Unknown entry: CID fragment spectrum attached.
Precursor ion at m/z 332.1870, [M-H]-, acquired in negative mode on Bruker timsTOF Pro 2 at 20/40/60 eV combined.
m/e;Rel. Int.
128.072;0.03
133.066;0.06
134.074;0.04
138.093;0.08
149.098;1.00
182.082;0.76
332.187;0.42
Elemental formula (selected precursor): C19H26NO4-. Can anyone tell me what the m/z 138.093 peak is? C8H12NO-. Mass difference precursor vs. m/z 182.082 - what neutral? C10H14O. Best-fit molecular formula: C19H27NO4. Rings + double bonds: 7. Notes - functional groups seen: carboxylic acid; amide; benzene ring; piperidine. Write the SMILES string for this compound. CC(C)(C)c1ccc(OCCC(=O)N2CCC(C(=O)O)CC2)cc1.
